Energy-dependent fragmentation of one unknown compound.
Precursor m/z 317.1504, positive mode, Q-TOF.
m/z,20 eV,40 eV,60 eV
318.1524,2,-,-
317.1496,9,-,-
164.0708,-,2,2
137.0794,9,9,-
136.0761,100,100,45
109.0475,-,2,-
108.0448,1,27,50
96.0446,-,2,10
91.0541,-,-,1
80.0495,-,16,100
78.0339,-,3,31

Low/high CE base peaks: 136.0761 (C8H10NO+) / 80.0495 (C5H6N+).
ADDUCT: [M+H]+
FORMULA: C17H20N2O4
SMILES: O=C(OCCCn1ccccc1=O)c1noc2c1CCCCC2
